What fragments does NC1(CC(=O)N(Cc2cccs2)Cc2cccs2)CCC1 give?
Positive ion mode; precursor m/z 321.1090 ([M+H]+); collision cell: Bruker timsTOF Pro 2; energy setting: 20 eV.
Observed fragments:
{321.1093, 313} {304.0829, 124} {252.0518, 21} {237.1054, 25} {220.0789, 25} {210.0412, 39} {193.0145, 55} {168.0484, 39} {166.0689, 312} {126.0378, 54} {99.0067, 48} {97.0110, 999} {70.0654, 44}
CCS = 174.7
